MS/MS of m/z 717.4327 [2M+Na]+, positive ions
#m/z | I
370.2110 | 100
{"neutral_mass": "347.2209", "formula": "C19H29N3O3", "precursor_ion": "C38H58N6NaO6+", "fragments": "370.2110 C19H29N3NaO3+", "instrument": "Bruker timsTOF Pro 2", "collision_energy": "stepped 20/40/60 eV", "ccs": "264.6"}
